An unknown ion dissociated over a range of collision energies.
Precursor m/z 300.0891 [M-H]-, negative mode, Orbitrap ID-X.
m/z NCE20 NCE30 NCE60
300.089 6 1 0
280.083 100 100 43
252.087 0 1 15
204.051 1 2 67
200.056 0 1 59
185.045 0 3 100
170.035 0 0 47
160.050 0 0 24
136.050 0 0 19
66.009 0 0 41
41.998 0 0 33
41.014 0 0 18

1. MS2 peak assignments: 280.083 C14H10N5O2-, 252.087 C13H10N5O-, 204.051 C8H6N5O2-, 41.998 CNO-
2. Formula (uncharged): C14H12FN5O2
3. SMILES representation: Cc1nc2nc(NC(=O)c3ccccc3F)[nH]n2c(=O)c1C
